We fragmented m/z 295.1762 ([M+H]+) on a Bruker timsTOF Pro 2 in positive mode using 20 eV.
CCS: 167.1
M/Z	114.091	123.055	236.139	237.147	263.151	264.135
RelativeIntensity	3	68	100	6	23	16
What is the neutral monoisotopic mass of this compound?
294.1692
Can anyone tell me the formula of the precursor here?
C14H23N4O3+
Major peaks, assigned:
264.135 C13H18N3O3+; 263.151 C13H19N4O2+; 236.139 C12H18N3O2+; 123.055 C6H7N2O+; 114.091 C6H12NO+
Assign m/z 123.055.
C6H7N2O+
Determine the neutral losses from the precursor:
CH5N (methylamine) to 264.135, CH4O (methanol) to 263.151
Chemical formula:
C14H22N4O3
Sum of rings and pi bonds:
6
Functional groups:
amide; methoxy; pyrrolidine; pyrazole
Deduced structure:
n1(CC)cc(C(=O)N2CCCC2(COC)C(=O)NC)cn1
